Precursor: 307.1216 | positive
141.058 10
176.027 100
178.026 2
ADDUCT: [M+H]+
FORMULA: C16H19ClN2O2
PRECURSOR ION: C16H20ClN2O2+
FRAGMENTS: 176.027 C10H7ClN+; 141.058 C10H7N+
SMILES: COC1CC(CO)N(Cc2ccc(Cl)c3cccnc23)C1
INSTRUMENT: Bruker timsTOF Pro 2
COLLISION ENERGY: 40 eV
CCS: 166.3
